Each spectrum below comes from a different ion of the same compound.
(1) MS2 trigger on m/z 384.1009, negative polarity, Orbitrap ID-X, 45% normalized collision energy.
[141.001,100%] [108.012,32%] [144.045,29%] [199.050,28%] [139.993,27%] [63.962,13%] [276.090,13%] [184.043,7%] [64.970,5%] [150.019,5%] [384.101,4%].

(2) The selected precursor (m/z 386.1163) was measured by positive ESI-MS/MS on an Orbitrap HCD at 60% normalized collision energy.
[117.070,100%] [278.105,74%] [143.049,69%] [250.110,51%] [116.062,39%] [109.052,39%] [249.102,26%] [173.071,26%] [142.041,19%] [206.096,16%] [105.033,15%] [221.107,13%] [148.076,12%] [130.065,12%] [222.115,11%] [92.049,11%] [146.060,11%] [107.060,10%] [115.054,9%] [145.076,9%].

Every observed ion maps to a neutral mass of 385.1082 from 384.1009 as [M-H]-, 385.1090 from 386.1163 as [M+H]+.
FORMULA	C19H19N3O4S
FRAGMENTS	from the [M+H]+ precursor, 278.105 C17H14N2O2+; 249.102 C16H13N2O+; 173.071 C10H9N2O+; 143.049 C10H7O+; 142.041 C10H6O+
SMILES	CN(C)S(=O)(=O)c1ccc(C(=O)NCc2ccnc(-c3ccco3)c2)cc1
NAME	4-(dimethylsulfamoyl)-N-{[2-(furan-2-yl)pyridin-4-yl]methyl}benzamide
